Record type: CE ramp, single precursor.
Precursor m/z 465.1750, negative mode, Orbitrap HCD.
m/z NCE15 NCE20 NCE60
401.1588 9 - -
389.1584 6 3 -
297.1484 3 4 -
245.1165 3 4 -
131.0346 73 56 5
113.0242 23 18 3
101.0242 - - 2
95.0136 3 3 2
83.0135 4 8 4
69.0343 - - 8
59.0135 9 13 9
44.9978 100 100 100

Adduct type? [M+HCOO]-
Which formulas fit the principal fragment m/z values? 131.0346 C5H7O4-, 113.0242 C5H5O3-, 59.0135 C2H3O2-, 44.9978 CHO2-
Composition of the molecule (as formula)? C22H28O8
What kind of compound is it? Lipids and lipid-like molecules > Prenol lipids
Natural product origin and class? Terpenoids > Sesquiterpenoids
Give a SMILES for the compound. C=C1C(=O)OC2C=C(C)C(OC(C)=O)CC=C(C)CC(OC(=O)C(=CCO)CO)C12
Found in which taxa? Schkuhria pinnata, Eupatorium cannabinum, Eupatorium glehnii, Eupatorium chinense and others
